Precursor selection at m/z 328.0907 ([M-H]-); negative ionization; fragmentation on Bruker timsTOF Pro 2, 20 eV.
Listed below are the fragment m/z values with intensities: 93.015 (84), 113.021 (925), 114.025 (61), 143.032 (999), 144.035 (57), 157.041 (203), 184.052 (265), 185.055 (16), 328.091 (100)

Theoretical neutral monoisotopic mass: 329.0976
What's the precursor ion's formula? C17H12F2N3O2-
Propose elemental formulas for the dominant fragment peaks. 184.052 C10H6N3O-; 143.032 C7H5F2O-; 113.021 C6H3F2-; 93.015 C6H2F-
What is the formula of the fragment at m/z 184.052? C10H6N3O-
What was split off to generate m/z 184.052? C7H6F2O
What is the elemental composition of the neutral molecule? C17H13F2N3O2
Total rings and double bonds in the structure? 12
Which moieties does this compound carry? amide; methoxy; benzene ring; pyrazole; aryl fluoride
Tentative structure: N(C(=O)c1c(F)ccc(F)c1OC)c1cnn(-c2ccccc2)c1
